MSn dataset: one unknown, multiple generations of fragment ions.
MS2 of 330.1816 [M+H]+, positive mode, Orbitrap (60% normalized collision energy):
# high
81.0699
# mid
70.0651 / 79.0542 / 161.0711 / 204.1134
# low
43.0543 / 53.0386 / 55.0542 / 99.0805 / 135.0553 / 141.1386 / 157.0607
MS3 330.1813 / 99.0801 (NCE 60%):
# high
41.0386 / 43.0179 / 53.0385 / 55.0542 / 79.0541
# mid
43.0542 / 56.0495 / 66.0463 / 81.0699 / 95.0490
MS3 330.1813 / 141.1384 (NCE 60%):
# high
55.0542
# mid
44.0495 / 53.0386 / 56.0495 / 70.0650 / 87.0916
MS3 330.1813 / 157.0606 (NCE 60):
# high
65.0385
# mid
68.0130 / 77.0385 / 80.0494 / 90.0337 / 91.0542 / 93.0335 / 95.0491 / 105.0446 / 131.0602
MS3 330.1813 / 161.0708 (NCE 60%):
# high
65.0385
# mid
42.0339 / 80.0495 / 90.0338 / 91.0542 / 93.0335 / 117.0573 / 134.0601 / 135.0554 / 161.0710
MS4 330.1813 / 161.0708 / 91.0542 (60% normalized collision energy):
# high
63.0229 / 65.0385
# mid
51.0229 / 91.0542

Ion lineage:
C18H24N3O3+, minus C12H13N3O2 gives C6H11O+
C18H24N3O3+, minus C10H7NO3 gives C8H17N2+
C18H24N3O3+, minus C9H15NO2 gives C9H9N2O+, minus C2H2N2O gives C7H7+
{"formula": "C18H23N3O3", "smiles": "C1(C(=O)N2CCN(c3nc4ccccc4o3)CC2)CCC(C)(C)O1", "name": "2-[4-(5,5-dimethyloxolane-2-carbonyl)piperazin-1-yl]-1,3-benzoxazole"}
